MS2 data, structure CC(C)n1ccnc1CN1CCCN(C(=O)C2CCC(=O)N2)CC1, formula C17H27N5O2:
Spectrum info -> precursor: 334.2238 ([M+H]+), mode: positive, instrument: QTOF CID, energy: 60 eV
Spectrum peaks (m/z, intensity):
81.0448 : 100% "C4H5N2+"
98.0602 : 16% "C5H8NO+"
84.0446 : 13% "C4H6NO+"
123.0920 : 7% "C7H11N2+"
137.0720 : 3% "C7H9N2O+"
70.0654 : 3% "C4H8N+"
121.0397 : 2% "C6H5N2O+"
110.0598 : 2% "C6H8NO+"
Collision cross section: 174.7
